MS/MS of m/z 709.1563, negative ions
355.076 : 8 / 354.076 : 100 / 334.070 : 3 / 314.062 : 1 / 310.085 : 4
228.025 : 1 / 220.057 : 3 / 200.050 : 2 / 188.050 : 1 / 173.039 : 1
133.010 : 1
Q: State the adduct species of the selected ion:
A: [2M-H]-
Q: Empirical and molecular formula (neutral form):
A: C12H16F3N3O4S
Q: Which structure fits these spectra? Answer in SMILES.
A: CC(C)n1cnc(S(=O)(=O)N2CC(C(=O)O)C(C(F)(F)F)C2)c1
Q: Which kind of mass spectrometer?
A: Bruker timsTOF Pro 2
Q: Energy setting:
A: 40 eV
Q: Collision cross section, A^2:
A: 233.3
